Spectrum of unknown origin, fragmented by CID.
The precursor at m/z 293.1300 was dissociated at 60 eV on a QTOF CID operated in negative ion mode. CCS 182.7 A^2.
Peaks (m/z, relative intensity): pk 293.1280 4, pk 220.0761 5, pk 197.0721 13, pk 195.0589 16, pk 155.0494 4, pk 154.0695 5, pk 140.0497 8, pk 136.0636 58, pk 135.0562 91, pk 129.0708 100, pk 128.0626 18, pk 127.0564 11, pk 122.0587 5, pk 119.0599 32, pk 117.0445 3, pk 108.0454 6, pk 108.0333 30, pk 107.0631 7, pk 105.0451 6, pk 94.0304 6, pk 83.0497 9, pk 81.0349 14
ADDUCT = [M-H]-
FORMULA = C18H18N2O2
SMILES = o1nc(NC(=O)C2C3Cc4ccccc4C32)c2c1CCCC2
NAME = N-(4,5,6,7-tetrahydro-1,2-benzoxazol-3-yl)-1H,1aH,6H,6aH-cyclopropa[a]indene-1-carboxamide
